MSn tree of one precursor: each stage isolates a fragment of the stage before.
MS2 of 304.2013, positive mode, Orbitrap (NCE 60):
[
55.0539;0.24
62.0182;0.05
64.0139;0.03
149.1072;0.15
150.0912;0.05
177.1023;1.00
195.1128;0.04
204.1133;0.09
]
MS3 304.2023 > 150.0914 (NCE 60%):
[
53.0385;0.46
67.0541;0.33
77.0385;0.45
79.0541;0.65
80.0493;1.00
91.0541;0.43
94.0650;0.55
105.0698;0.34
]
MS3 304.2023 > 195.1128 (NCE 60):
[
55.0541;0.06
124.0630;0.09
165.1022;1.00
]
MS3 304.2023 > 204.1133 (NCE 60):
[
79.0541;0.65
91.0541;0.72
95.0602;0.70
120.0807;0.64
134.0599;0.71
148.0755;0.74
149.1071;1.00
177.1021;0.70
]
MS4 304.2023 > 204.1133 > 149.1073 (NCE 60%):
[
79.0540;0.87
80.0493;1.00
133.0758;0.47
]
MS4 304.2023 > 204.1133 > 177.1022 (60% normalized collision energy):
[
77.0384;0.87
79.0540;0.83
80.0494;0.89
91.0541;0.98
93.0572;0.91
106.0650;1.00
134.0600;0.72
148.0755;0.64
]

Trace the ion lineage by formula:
C17H26N3O2+ -(C6H12O)-> C11H14N3O+ -(C2HNO)-> C9H13N2+
C17H26N3O2+ -(C6H12O)-> C11H14N3O+ -(CHN)-> C10H13N2O+
Question: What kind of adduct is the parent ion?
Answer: [M+H-H2O]+
Question: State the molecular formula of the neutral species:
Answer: C17H27N3O3
Question: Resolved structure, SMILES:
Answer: CCC(C)C(CO)NC(=O)Cn1nc2c(cc1=O)CCCCC2
